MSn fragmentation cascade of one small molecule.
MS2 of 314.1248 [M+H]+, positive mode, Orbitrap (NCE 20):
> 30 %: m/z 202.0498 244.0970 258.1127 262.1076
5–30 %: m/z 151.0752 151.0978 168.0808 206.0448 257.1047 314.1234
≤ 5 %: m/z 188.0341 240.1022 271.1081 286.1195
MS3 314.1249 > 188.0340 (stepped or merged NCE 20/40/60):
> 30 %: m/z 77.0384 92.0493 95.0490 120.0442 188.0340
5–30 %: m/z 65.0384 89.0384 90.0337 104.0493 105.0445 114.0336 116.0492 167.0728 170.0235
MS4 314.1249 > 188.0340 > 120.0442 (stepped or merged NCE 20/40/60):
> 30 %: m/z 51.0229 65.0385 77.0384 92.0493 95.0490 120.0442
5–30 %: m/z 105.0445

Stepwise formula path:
C15H16N5O3+ -(C5H10N4)-> C10H6NO3+
Composition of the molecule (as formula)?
C15H15N5O3
Identify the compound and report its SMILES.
CCCCn1c(=O)c(C(=O)c2nn[nH]n2)c(O)c2ccccc21
